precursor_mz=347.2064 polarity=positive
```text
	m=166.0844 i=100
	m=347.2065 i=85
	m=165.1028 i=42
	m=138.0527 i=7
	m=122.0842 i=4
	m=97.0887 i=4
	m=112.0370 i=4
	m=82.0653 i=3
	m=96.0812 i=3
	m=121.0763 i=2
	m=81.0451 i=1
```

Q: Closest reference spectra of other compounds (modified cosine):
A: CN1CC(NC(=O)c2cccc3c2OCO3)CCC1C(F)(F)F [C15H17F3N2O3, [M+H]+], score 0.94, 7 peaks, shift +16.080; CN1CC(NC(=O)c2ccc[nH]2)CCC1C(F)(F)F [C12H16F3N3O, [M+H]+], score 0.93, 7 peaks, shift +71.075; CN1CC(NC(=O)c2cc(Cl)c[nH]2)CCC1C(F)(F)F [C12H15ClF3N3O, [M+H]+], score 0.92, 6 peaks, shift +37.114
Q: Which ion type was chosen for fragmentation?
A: [M+H]+
Q: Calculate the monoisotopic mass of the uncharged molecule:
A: 346.1980
Q: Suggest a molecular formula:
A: C16H25F3N4O
Q: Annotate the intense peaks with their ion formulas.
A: 166.0844 C7H11F3N+, 165.1028 C9H13N2O+, 138.0527 C5H7F3N+, 122.0842 C7H10N2+, 112.0370 C3H5F3N+, 97.0887 C6H11N+, 82.0653 C5H8N+
Q: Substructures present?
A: amide, tertiary amine, piperidine, pyrazole, trifluoromethyl
Q: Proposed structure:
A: CN1CC(NC(=O)c2cc(C(C)(C)C)nn2C)CCC1C(F)(F)F
Q: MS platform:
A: Bruker timsTOF Pro 2
Q: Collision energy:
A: 20/40/60 eV combined
Q: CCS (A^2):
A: 187.8
